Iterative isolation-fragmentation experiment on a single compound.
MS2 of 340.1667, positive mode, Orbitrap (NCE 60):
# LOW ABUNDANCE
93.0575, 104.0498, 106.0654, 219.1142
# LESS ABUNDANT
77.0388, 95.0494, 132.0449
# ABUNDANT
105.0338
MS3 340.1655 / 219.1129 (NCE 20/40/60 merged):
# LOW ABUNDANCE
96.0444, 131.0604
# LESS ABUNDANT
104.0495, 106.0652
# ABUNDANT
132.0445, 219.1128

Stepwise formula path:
C19H22N3O3+, minus C7H7NO gives C12H15N2O2+
Q: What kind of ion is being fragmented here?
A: [M+H]+
Q: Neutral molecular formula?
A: C19H21N3O3
Q: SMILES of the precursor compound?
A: O=C(NC(Cc1cccnc1)C(=O)NC1CCOC1)c1ccccc1
